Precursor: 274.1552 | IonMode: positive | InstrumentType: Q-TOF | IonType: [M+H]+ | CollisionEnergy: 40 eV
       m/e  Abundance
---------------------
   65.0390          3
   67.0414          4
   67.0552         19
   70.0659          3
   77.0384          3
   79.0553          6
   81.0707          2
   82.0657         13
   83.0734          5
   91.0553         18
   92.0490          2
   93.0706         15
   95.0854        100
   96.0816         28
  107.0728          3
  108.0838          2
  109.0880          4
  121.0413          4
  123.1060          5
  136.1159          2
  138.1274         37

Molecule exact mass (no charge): 273.1477. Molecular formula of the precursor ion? C15H20N3O2+. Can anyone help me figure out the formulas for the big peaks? 96.0816 C6H10N+; 95.0854 C7H11+; 67.0552 C5H7+. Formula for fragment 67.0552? C5H7+. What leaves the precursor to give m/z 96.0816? C9H10N2O2. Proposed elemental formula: C15H19N3O2. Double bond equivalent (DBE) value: 8. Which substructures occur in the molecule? tertiary amine; furan. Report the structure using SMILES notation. CN(Cc1nc(-c2ccoc2)no1)C(C1CC1)C1CC1.
